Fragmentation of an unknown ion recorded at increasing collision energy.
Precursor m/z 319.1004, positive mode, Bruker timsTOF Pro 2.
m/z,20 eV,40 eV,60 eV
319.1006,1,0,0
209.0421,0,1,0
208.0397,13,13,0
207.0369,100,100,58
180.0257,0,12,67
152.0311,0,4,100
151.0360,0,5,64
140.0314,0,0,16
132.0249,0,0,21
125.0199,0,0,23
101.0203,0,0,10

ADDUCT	[M+H]+
FRAGMENTS	207.0369 C10H5F2N2O+
FORMULA	C15H12F2N4O2
SMILES	Cc1cc(CNC(=O)c2c[nH]nc2-c2c(F)cccc2F)no1
NAME	3-(2,6-difluorophenyl)-N-[(5-methyl-1,2-oxazol-3-yl)methyl]-1H-pyrazole-4-carboxamide
